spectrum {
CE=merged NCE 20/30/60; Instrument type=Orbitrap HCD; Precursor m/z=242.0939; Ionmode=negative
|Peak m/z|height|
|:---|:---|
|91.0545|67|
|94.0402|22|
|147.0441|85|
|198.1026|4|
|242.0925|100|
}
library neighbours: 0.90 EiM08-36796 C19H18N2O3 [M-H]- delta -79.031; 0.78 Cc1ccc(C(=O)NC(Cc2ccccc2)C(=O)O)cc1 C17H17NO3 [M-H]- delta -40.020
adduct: [M-H]-
formula: C13H13N3O2
name: (2S)-3-phenyl-2-[(pyrimidin-2-yl)amino]propanoic acid
smiles: O=C(O)C(Cc1ccccc1)Nc1ncccn1
